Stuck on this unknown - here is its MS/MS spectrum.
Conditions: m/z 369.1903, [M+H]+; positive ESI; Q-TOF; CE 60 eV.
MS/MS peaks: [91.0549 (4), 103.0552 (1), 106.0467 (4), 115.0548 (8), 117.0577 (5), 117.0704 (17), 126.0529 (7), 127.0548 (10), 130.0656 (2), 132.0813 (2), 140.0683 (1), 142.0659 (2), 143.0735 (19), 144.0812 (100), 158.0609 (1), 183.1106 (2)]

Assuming [M+H]+, what neutral mass results? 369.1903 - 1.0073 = 368.1830 Da.
formula_candidates=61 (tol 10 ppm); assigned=C18H23F3N4O; error=+1.7 ppm; rdbe=8
Peak-by-peak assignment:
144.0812 C10H10N+, loss of C8H14F3N3O
127.0548 C10H7+, loss of C8H17F3N4O
126.0529 C4H7F3N+, loss of C14H17N3O
106.0467 C4H6F2N+, loss of C14H18FN3O
Parts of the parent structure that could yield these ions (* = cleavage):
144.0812 *CCc1cc2ccccc2[nH]1
It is N-[2-(1H-indol-2-yl)ethyl]-3-methyl-4-(2,2,2-trifluoroethyl)piperazine-1-carboxamide, C18H23F3N4O; SMILES string CC1CN(C(=O)NCCc2cc3ccccc3[nH]2)CCN1CC(F)(F)F.
